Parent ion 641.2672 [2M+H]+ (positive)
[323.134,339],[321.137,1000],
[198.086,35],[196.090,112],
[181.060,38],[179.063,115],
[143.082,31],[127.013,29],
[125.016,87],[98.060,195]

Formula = C17H21ClN2O2
Fragments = 321.137 C17H22ClN2O2+, 196.090 C11H15ClN+, 179.063 C11H12Cl+, 125.016 C7H6Cl+, 98.060 C5H8NO+
Smiles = O=C1CCCC(C(=O)NCC2(c3ccc(Cl)cc3)CCC2)N1
Instrument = Bruker timsTOF Pro 2
Collision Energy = stepped 20/40/60 eV
Ccs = 244.2
